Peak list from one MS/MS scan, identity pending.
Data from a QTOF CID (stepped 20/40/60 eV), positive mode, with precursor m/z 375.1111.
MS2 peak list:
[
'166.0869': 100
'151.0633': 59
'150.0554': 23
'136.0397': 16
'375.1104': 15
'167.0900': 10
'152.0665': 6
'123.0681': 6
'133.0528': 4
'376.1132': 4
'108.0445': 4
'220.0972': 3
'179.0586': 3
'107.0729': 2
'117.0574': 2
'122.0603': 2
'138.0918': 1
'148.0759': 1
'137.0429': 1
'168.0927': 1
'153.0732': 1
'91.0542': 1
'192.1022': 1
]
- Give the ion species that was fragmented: [M+H]+
- Best-fit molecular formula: C19H19ClN2O4
- What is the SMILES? COc1ccc(N2CC(C(=O)Nc3ccc(Cl)cc3)CC2=O)c(OC)c1
- State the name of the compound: N-(4-chlorophenyl)-1-(2,4-dimethoxyphenyl)-5-oxopyrrolidine-3-carboxamide
